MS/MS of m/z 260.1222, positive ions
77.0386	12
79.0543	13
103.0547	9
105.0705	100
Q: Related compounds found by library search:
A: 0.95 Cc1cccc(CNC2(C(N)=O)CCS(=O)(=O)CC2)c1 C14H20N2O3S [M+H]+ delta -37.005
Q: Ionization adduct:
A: [M+H]+
Q: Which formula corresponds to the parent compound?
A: C14H17N3S
Q: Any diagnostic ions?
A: 77.0386 = phenyl
Q: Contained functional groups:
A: thioether; benzene ring
Q: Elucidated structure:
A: C=CCn1c(C)nnc1SCc1ccccc1C
Q: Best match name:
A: 3-methyl-5-{[(2-methylphenyl)methyl]sulfanyl}-4-(prop-2-en-1-yl)-4H-1,2,4-triazole
Q: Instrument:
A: Bruker timsTOF Pro 2
Q: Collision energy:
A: 40 eV
Q: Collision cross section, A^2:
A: 155.2
